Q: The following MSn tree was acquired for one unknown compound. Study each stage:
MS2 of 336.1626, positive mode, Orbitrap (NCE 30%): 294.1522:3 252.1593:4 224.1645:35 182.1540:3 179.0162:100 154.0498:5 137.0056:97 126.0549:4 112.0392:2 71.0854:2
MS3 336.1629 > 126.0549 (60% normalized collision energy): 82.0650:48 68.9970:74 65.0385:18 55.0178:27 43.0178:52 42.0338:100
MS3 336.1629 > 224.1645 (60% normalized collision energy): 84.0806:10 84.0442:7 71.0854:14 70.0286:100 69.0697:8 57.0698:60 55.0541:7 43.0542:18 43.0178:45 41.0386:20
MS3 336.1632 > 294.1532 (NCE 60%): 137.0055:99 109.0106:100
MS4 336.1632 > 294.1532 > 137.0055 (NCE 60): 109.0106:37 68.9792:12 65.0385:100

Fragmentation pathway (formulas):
C18H26NO3S+ -(C12H18OS)-> C6H8NO2+
C18H26NO3S+ -(C5H4OS)-> C13H22NO2+
C18H26NO3S+ -(C2H2O)-> C16H24NO2S+ -(C9H19NO)-> C7H5OS+
{"adduct": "[M+H]+", "formula": "C18H25NO3S", "smiles": "CCCCC(CC)CN1C(=O)C(O)=C(C(C)=O)C1c1cccs1", "name": "4-acetyl-1-(2-ethylhexyl)-3-hydroxy-5-(2-thienyl)-1,5-dihydro-2H-pyrrol-2-one"}
